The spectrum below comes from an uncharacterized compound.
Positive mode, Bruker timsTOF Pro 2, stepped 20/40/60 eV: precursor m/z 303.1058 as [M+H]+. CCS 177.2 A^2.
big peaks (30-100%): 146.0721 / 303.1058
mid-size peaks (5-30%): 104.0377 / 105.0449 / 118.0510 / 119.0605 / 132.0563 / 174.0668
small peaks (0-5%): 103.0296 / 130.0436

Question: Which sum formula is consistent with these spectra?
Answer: C15H12F2N4O
Question: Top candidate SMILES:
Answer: C(#N)c1ccc(N(C)CC(=O)Nc2cc(F)cc(F)c2)cn1
